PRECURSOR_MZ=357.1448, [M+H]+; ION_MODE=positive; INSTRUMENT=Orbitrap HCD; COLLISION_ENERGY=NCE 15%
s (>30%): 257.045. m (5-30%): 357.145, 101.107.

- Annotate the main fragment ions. 257.045 C15H13S2+; 101.107 C5H13N2+
- Fragment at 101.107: C5H13N2+
- Top-ranked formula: C20H24N2S2
- What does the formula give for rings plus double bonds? 10
- Ontology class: Organoheterocyclic compounds > Benzothiepins > Dibenzothiepins
- functional_groups: tertiary amine; thioether; benzene ring; piperazine
- Identify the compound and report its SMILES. C1c2ccccc2Sc2ccc(SC)cc2C1N1CCN(C)CC1
- Name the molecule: methiothepin
